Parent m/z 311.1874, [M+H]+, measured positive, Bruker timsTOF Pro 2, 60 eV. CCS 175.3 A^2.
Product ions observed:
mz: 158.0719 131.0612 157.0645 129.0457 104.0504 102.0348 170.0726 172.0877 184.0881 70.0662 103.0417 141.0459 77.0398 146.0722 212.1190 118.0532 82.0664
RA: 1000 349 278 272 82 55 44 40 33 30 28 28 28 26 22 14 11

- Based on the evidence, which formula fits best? C18H22N4O
- Structure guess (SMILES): C1(N(C)C(=O)C2CC2)CCN(c2ncnc3ccccc23)CC1
